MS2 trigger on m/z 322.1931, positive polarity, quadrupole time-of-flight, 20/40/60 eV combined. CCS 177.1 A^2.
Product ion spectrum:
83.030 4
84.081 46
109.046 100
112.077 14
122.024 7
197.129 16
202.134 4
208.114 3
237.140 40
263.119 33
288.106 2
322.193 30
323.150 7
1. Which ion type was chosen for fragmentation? [M+H]+
2. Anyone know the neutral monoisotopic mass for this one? 321.1853
3. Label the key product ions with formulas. 263.119 C14H16FN2O2+, 237.140 C13H18FN2O+, 197.129 C10H17N2O2+, 109.046 C7H6F+, 84.081 C5H10N+
4. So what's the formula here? C17H24FN3O2
5. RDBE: 7
6. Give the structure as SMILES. CC(C)NC(=O)N1CCCC(C(=O)NCc2ccccc2F)C1
7. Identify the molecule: N3-[(2-fluorophenyl)methyl]-N1-(propan-2-yl)piperidine-1,3-dicarboxamide
